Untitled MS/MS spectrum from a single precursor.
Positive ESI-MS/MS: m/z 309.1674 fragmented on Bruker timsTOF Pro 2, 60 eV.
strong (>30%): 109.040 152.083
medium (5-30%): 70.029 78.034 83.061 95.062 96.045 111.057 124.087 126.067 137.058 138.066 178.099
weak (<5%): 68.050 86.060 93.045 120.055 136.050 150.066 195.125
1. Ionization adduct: [M+H]+
2. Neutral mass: 308.1597
3. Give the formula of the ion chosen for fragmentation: C13H21N6O3+
4. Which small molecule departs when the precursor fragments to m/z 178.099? C4H9N3O2
5. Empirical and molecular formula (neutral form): C13H20N6O3
6. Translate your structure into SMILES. COc1ccnc(N2CCN(C(=O)CCNC(N)=O)CC2)n1
